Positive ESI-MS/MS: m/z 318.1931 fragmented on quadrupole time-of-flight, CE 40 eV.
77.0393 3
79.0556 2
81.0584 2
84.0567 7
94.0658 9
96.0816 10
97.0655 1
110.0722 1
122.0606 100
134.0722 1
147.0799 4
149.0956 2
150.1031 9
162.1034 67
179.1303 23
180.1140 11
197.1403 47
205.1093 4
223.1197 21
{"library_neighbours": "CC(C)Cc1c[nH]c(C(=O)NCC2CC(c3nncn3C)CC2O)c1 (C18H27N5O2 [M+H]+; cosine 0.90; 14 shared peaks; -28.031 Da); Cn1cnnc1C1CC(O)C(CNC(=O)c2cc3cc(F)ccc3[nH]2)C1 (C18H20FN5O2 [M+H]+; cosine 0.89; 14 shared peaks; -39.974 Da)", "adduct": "[M+H]+", "candidate_formulas": "C16H23N5O2 (+2.0 ppm), C14H28N3O3P (-3.2 ppm), C13H27ClF3N3 (+4.0 ppm), C11H24ClN9 (+4.7 ppm), C13H27N5O2S (-8.6 ppm); 15 CHNOPSFCl formulas within 10 ppm", "formula": "C16H23N5O2", "fragments": "197.1403 C9H17N4O+; 162.1034 C9H12N3+; 122.0606 C7H8NO+", "smiles": "Cc1cc(C)c(C(=O)NCC2CC(c3nncn3C)CC2O)[nH]1"}
